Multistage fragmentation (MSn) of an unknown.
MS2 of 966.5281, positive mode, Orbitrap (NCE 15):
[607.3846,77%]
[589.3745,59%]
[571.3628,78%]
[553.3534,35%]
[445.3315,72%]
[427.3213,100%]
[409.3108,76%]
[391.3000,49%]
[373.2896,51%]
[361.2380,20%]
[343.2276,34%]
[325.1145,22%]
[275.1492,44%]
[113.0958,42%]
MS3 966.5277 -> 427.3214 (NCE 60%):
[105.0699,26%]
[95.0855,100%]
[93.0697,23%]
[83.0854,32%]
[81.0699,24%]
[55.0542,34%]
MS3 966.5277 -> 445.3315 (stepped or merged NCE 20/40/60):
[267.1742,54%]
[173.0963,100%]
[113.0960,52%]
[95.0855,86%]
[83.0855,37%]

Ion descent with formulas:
C46H80NO20+ -(C18H37NO17)-> C28H43O3+
C46H80NO20+ -(C18H35NO16)-> C28H45O4+
Ion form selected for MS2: [M+NH4]+
Provide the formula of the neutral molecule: C46H76O20
Canonical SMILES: CC(C)=C(C)CC(O)C(C)C1CCC2C3C4OC4C4(O)CC(OC5OC(CO)C(OC6OC(CO)C(OC7OC(CO)C(O)C(O)C7O)C(O)C6O)C(O)C5O)CC(O)C4(C)C3CCC12C
